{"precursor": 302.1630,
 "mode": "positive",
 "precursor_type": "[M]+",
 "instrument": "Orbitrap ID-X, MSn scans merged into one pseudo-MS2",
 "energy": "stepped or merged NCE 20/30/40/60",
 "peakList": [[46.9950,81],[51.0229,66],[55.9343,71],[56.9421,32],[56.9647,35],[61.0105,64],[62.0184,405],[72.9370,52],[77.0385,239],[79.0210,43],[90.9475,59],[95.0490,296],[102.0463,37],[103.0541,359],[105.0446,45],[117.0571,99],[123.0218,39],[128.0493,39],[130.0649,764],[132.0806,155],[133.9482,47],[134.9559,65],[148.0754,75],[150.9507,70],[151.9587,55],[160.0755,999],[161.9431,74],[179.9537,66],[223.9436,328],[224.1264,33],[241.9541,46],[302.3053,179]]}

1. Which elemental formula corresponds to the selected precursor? C17H22N2O3+
2. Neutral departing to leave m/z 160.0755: C7H12NO2
3. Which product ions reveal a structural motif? 130.0649 = indolylmethyl (quinolinium); 77.0385 = phenyl
4. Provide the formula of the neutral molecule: C17H22N2O3
5. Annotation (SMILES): [nH]1cc(CC(=O)N2CCOCC2(C)C)c2c(OC)cccc12
